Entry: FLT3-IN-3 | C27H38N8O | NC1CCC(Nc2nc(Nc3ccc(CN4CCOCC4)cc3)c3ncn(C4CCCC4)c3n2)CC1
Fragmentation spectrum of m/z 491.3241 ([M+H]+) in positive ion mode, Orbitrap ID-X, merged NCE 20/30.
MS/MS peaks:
mz,intensity
81.069,70
96.080,35
98.096,36
112.112,78
119.085,37
168.080,153
169.084,93
307.166,68
309.182,80
380.070,62
387.229,81
404.256,999
491.324,83
